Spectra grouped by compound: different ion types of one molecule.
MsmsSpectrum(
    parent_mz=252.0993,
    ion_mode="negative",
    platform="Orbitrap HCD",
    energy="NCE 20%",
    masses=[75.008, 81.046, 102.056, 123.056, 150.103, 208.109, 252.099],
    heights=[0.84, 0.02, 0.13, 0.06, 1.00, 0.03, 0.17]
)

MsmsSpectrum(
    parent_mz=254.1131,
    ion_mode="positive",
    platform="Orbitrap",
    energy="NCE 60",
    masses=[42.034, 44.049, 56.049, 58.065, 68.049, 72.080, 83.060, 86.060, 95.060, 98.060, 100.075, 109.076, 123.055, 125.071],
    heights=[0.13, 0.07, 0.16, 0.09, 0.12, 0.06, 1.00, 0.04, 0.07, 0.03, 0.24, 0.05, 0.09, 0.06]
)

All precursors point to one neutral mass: 253.1066 from 252.0993 as [M-H]-, 253.1058 from 254.1131 as [M+H]+.
formula	C11H15N3O4
fragments	from the [M-H]- precursor, 150.103 C8H12N3-; 123.056 C6H7N2O-; 102.056 C4H8NO2-; 75.008 C2H3O3-
smiles	CCN1C(=O)COC(C(=O)O)C1c1ccnn1C
